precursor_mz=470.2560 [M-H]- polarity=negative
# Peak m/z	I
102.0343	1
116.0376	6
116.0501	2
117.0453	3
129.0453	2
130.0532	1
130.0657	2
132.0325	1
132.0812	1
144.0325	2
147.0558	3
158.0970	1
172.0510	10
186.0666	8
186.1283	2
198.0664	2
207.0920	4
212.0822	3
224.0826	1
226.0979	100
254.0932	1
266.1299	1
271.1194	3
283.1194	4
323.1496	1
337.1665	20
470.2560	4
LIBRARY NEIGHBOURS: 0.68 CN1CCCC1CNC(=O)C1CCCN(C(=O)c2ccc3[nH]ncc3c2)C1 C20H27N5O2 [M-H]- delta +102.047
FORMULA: C28H33N5O2
PRECURSOR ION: C28H32N5O2-
RDBE: 15
SMILES: CC1Cc2ccccc2N1C1CCN(C(=O)C2CCCN(C(=O)c3ccc4[nH]ncc4c3)C2)CC1
INSTRUMENT: Orbitrap ID-X
COLLISION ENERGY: 60% (normalized)
